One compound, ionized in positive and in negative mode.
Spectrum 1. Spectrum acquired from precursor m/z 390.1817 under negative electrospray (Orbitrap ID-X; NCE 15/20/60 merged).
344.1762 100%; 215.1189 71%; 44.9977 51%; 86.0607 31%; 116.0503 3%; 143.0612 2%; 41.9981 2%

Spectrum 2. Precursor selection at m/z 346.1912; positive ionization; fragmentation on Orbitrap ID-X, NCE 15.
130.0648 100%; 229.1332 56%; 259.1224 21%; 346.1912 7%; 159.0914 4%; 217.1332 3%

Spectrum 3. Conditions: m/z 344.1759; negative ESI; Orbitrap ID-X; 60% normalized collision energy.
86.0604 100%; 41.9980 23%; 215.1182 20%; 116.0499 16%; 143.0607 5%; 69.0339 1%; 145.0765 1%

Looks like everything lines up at 345.1835 from 390.1817 as [M+HCOO]-, 345.1839 from 346.1912 as [M+H]+, 345.1832 from 344.1759 as [M-H]- neutral.
1. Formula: C22H23N3O
2. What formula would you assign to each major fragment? from the [M-H]- precursor, 215.1182 C13H15N2O-, 143.0607 C9H7N2-, 116.0499 C8H6N-, 86.0604 C4H8NO-, 41.9980 CNO-
3. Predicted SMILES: CCCC(=O)N(Cc1cccc2[nH]ccc12)Cc1cccc2[nH]ccc12
4. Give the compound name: N,N-bis(1H-indol-4-ylmethyl)butanamide
